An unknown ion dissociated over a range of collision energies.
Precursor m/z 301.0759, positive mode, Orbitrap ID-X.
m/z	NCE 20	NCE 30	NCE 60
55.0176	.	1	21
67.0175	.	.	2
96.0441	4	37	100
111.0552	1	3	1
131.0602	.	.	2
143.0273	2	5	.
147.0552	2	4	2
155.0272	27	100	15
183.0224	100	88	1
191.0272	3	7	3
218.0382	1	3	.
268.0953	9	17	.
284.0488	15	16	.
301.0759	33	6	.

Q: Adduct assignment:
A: [M+H]+
Q: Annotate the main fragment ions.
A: 284.0488 C14H10N3O2S+, 183.0224 C7H7N2O2S+, 155.0272 C6H7N2OS+
Q: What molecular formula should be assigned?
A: C14H12N4O2S
Q: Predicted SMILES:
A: Cc1cc(=O)nc(SCC(=O)Nc2ccccc2C#N)[nH]1
